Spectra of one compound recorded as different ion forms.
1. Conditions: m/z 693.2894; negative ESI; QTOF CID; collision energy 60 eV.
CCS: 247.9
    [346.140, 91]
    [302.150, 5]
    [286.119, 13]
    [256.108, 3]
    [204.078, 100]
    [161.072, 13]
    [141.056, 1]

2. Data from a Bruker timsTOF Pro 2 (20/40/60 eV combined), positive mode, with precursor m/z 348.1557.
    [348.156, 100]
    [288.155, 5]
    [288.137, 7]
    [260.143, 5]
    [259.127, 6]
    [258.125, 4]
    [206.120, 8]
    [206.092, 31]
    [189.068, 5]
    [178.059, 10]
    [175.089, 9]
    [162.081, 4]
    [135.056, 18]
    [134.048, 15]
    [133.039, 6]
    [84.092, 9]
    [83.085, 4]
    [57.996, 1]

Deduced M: 347.1483 from 693.2894 as [2M-H]-; 347.1484 from 348.1557 as [M+H]+.
Which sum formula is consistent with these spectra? C17H21N3O5. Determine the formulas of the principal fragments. from the [M+H]+ precursor, 288.137 C15H18N3O3+, 260.143 C14H18N3O2+, 135.056 C7H7N2O+, 134.048 C7H6N2O+, 133.039 C7H5N2O+. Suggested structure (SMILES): c1(=O)[nH]c2ccc(C(=O)NC3(CC(=O)O)CCOCC3)cc2n1CC.
